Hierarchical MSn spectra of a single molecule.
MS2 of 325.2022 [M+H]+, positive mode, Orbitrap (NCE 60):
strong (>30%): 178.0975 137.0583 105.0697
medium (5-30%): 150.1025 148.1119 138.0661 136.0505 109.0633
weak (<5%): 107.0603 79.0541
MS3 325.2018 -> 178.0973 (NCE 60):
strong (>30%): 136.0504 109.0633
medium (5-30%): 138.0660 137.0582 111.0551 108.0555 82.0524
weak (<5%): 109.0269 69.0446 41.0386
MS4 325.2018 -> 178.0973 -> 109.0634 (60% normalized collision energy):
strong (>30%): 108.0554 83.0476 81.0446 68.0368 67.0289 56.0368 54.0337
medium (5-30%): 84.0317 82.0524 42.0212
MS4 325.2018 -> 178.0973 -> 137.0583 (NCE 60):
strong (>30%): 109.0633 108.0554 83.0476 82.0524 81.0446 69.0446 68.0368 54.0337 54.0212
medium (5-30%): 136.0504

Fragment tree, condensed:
C19H25N4O+ -(C10H13N)-> C9H12N3O+ -(C4H5O)-> C5H7N3+
C19H25N4O+ -(C10H13N)-> C9H12N3O+ -(C3H5)-> C6H7N3O+
{"formula": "C19H24N4O", "smiles": "C(Cc1ccccc1)N1CCN(c2nccn(C3CC3)c2=O)CC1", "name": "1-cyclopropyl-3-[4-(2-phenylethyl)piperazin-1-yl]-1,2-dihydropyrazin-2-one"}
